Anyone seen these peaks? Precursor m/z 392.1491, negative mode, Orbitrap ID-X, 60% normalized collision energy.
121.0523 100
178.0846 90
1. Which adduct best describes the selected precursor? [M+Cl]-
2. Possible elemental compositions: C18H23N5O3 (-1.1 ppm), C14H27F3N3O2P (+1.1 ppm), C12H24N9O2P (+1.8 ppm); 22 CHNOPSFCl formulas within 5 ppm
3. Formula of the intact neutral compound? C18H23N5O3
4. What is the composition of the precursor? C18H23ClN5O3-
5. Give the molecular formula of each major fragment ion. 121.0523 C5H5N4-
6. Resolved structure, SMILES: COc1ccc(NC(=O)Nc2cnc(OC)nc2N2CCCC2)c(C)c1
